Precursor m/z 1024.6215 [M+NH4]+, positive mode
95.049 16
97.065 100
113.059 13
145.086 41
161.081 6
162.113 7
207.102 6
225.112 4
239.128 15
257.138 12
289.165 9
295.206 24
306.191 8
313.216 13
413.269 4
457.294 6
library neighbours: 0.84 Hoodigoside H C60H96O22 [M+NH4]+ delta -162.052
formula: C54H86O17
fragments: 145.086 C7H13O3+; 97.065 C6H9O+; 95.049 C6H7O+
smiles: CC=C(C)C(=O)OC1CC2C(CC=C3CC(OC4CC(OC)C(OC5CC(OC)C(OC6CC(OC)C(OC7CC(OC)C(O)C(C)O7)C(C)O6)C(C)O5)C(C)O4)CCC32C)C2(O)CCC(C(C)=O)C12C
reported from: Hoodia gordonii
instrument: Orbitrap ID-X
collision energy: 15% (normalized)
